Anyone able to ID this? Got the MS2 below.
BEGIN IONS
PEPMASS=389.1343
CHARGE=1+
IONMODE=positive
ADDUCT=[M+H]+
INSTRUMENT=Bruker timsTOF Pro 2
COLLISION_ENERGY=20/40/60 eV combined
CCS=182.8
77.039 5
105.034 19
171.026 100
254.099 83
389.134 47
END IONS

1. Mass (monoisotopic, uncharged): 388.1268
2. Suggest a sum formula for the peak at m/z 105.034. C7H5O+
3. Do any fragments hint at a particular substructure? 77.039 = phenyl
4. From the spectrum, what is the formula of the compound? C17H22F2N2O4S
5. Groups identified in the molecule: sulfone, tertiary amine, benzene ring, piperidine
6. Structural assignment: O=S1(=O)CCN(C2CCN(Cc3cccc4c3OC(F)(F)O4)CC2)CC1
7. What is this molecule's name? 4-{1-[(2,2-difluoro-1,3-dioxaindan-4-yl)methyl]piperidin-4-yl}-1lambda6-thiomorpholine-1,1-dione
